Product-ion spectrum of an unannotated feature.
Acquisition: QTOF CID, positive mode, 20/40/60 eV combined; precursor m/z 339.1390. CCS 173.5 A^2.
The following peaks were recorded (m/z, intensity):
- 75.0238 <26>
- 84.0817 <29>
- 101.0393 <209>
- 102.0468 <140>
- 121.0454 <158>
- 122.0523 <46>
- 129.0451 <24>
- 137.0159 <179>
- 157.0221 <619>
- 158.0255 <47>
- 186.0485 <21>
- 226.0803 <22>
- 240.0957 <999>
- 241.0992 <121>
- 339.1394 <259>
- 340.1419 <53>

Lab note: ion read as [M+H]+, so M = 339.1390 - 1.0073 = 338.1317 Da.
Of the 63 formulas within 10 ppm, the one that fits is C16H20ClFN4O (+2.2 ppm, RDBE 8).
Explained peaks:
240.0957 C13H16ClFN+, loss of C3H5N3O
157.0221 C8H7ClF+, loss of C8H14N4O
121.0454 C8H6F+, loss of C8H15ClN4O
Structural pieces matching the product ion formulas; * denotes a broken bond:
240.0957 *C1CCCN(CCc2c(F)cccc2Cl)C1
157.0221 *CCc1c(F)cccc1Cl
121.0454 *CCc1c(*)cccc1F
With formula C16H20ClFN4O, the structure that explains the spectrum is OCc1cn(C2CCCN(CCc3c(F)cccc3Cl)C2)nn1.
